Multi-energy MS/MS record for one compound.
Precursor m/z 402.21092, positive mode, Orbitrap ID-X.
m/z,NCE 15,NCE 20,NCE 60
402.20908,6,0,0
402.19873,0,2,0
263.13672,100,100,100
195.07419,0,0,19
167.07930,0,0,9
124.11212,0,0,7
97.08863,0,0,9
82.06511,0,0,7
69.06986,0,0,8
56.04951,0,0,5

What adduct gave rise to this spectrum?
[M+H]+
Note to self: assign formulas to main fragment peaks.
263.13672 C12H18F3N2O+; 195.07419 C7H10F3N2O+
Top-ranked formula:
C18H26F3N5O2
What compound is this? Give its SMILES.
COc1nccnc1N(C)CC1CCN(C2CCN(CC(F)(F)F)C2=O)CC1
